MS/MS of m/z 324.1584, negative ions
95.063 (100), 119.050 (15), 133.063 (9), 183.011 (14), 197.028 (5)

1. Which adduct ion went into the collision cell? [M-H]-
2. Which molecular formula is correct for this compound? C16H19N7O
3. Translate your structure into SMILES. Cc1cc(CC(C)NC(=O)Nc2cnn(-c3ccccn3)c2)n[nH]1
4. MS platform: Bruker timsTOF Pro 2
5. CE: 60 eV
6. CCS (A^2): 196.3
